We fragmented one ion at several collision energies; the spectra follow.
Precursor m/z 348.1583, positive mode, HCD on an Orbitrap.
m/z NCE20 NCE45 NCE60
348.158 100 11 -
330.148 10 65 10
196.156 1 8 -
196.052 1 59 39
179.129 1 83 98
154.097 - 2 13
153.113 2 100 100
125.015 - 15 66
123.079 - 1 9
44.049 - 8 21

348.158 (C17H23ClN5O+) dominates at low energy and 153.113 (C7H13N4+) at high energy.
adduct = [M+H]+
fragments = 330.148 C17H21ClN5+; 196.052 C10H11ClNO+; 179.129 C9H15N4+; 153.113 C7H13N4+; 125.015 C7H6Cl+; 44.049 C2H6N+
formula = C17H22ClN5O
smiles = C(=O)(Cc1ccc(Cl)cc1)NCCNc1nc(C)cc(N(C)C)n1
